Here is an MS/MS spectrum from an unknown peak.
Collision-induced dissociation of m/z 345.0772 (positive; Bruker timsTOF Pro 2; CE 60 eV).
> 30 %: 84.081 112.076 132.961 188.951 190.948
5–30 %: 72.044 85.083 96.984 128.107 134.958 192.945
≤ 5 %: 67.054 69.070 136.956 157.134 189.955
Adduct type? [M+H]+
If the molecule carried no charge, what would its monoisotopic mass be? 344.0694
Best-matching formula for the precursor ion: C15H19Cl2N2O3+
Write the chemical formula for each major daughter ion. 188.951 C7H3Cl2O2+, 132.961 C5H3Cl2+, 128.107 C7H14NO+, 112.076 C6H10NO+, 84.081 C5H10N+
Which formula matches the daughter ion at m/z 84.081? C5H10N+
Fragment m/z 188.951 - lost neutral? C8H16N2O
Which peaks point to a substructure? 84.081 = tetrahydropyridinium (piperidine type)
Based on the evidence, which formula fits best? C15H18Cl2N2O3
How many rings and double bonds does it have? 7
Can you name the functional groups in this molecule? amide; phenol; benzene ring; piperidine; aryl chloride
Proposed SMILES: CN(C)C(=O)C1CCCN(C(=O)c2c(O)cc(Cl)cc2Cl)C1
Name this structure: 1-(2,4-dichloro-6-hydroxybenzoyl)-N,N-dimethylpiperidine-3-carboxamide
